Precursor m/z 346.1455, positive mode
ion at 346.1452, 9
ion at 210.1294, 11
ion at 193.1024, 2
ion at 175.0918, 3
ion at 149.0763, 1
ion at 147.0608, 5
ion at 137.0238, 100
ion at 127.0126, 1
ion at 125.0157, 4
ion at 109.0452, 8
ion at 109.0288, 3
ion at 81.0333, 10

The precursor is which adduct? [M+H]+. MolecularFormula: C19H20FNO4. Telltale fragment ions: 109.0452 = fluorobenzyl. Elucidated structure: O=C(NCC1(c2ccc(F)cc2)CCOCC1)c1ccc(O)cc1O. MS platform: Bruker timsTOF Pro 2. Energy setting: 20/40/60 eV combined. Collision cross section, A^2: 181.8.
